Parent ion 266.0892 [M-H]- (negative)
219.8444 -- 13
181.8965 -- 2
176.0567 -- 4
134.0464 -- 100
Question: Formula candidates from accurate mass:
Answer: C8H15F2N5OS (-0.2 ppm), C10H21NO3S2 (+0.7 ppm), C10H13N5O4 (-1.0 ppm), C10H19ClFN3S (-2.8 ppm), C12H20Cl2FN (+3.0 ppm); 8 CHNOPSFCl formulas within 5 ppm
Question: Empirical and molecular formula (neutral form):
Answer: C10H13N5O4
Question: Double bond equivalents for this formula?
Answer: 7
Question: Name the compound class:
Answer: Nucleosides, nucleotides, and analogues > Purine nucleosides
Question: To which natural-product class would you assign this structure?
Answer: Carbohydrates / Nucleosides / Purine nucleos(t)ides
Question: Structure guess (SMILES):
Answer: Nc1ncnc2c1ncn2C1OC(CO)C(O)C1O
Question: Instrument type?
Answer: Orbitrap ID-X
Question: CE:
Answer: NCE 30%
